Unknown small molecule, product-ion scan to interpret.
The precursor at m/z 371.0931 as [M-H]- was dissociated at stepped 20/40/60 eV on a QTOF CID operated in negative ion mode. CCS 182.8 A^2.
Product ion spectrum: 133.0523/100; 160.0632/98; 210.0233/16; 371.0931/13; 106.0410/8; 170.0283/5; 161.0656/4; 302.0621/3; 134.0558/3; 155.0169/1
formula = C16H16N6O3S
smiles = CS(=O)(=O)c1ccc(CNC(=O)Nc2cccnc2-n2cncn2)cc1
